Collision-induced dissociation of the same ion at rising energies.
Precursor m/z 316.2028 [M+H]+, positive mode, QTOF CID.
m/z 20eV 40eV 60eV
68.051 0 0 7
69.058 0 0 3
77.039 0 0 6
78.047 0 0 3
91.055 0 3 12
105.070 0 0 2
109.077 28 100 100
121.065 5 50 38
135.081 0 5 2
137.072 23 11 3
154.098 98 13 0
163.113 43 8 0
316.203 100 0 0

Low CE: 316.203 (C18H26N3O2+) most intense. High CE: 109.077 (C6H9N2+) most intense.
formula	C18H25N3O2
name	2-(3,5-dimethyl-1H-pyrazol-4-yl)-N-[1-(4-methoxyphenyl)-2-methylpropan-2-yl]acetamide
smiles	COc1ccc(CC(C)(C)NC(=O)Cc2c(C)n[nH]c2C)cc1
